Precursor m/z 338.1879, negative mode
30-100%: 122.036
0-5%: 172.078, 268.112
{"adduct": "[M-H]-", "neutral_mass": "339.1947", "candidate_formulas": "C11H27FN7O2P (+1.1 ppm), C20H25N3O2 (+1.5 ppm), C17H26FN3O3 (-1.9 ppm), C16H21N9 (+9.4 ppm), C17H26F5N (-9.9 ppm); 30 CHNOPSFCl formulas within 10 ppm", "formula": "C20H25N3O2", "smiles": "C1(c2cccc(C(=O)Nc3cnn(C4CCCC4)c3C)c2)CCOC1", "name": "N-(1-cyclopentyl-5-methyl-1H-pyrazol-4-yl)-3-(oxolan-3-yl)benzamide", "instrument": "Bruker timsTOF Pro 2", "collision_energy": "60 eV", "ccs": "198.4"}
